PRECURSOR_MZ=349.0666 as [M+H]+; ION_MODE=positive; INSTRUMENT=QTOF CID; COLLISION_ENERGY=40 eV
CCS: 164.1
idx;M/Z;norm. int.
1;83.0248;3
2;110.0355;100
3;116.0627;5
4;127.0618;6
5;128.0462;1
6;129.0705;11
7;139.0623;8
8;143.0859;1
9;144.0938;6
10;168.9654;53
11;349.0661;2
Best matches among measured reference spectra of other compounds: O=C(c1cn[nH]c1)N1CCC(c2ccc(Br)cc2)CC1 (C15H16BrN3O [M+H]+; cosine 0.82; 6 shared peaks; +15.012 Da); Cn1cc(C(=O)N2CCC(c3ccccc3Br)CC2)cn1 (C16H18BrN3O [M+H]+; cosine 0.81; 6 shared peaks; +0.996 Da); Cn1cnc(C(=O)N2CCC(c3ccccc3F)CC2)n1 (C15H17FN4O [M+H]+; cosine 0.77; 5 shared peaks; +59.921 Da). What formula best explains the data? C15H17BrN4O. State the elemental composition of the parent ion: C15H18BrN4O+. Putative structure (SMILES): N1(C(=O)c2ncn(C)n2)CCCC1Cc1ccc(Br)cc1.
